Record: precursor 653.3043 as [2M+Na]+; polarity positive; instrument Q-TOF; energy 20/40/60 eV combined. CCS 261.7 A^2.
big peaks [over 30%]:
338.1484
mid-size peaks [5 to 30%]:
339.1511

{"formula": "C17H21N3O3"}
